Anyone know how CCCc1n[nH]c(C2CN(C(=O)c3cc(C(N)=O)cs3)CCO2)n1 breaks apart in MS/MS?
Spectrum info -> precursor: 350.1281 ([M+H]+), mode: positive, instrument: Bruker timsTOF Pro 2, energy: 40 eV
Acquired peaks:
strong (>30%): 153.9963 [C6H4NO2S+]
medium (5-30%): 261.0811 [C12H13N4OS+] 333.1025 [C15H17N4O3S+] 262.0684 110.9902 [C5H3OS+] 246.0705 [C12H12N3OS+] 197.0384 [C8H9N2O2S+] 135.9860 [C6H2NOS+] 155.9916 153.0122 [C6H5N2OS+]
weak (<5%): 138.9850 [C6H3O2S+] 218.0749 198.0225 [C8H8NO3S+] 234.0706 179.1292 [C9H15N4+] 154.0982 [C7H12N3O+] 279.0900 [C12H15N4O2S+] 152.0819 [C7H10N3O+] 239.0490 [C10H11N2O3S+] 305.1075 [C14H17N4O2S+]
CCS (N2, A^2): 182.0
